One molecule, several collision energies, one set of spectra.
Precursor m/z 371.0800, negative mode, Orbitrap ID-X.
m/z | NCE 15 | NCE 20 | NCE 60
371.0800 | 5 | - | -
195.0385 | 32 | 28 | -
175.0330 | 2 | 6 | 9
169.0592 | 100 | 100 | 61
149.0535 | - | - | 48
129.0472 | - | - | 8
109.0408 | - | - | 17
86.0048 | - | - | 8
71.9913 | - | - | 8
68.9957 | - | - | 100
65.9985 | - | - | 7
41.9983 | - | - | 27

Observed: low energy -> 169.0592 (C5H8F3N2O-) base peak; high energy -> 68.9957 (CF3-) base peak.
{"adduct": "[M-H]-", "formula": "C15H15F3N4O2S", "smiles": "N(C(=O)NC(C)C(=O)NCC(F)(F)F)c1csnc1-c1ccccc1"}
